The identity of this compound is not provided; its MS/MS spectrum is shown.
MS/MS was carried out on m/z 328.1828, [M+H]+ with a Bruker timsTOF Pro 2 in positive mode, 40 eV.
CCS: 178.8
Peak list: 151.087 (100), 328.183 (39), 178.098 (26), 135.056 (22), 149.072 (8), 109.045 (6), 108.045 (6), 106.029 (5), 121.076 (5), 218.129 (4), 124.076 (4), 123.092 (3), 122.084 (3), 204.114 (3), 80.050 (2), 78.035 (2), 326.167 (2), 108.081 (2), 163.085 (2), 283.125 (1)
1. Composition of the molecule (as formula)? C19H22FN3O
2. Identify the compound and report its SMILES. CN(C)c1ccc(C(=O)N2CCC(Cc3ccc(F)cc3)C2)cn1
